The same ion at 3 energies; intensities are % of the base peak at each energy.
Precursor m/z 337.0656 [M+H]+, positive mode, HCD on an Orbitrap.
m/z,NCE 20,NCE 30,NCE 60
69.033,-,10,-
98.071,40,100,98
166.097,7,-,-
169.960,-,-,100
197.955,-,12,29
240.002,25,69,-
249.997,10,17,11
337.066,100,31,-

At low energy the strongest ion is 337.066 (C14H18BrN4O+), but at high energy 169.960 (C6H5BrN+) outgrows it.
Question: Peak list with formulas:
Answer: 240.002 C10H11BrNO+, 197.955 C7H5BrNO+, 169.960 C6H5BrN+, 98.071 C4H8N3+, 69.033 C4H5O+
Question: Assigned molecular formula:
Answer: C14H17BrN4O
Question: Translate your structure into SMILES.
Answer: Cc1nc(C)n(CC(C)C(=O)Nc2ccc(Br)cc2)n1
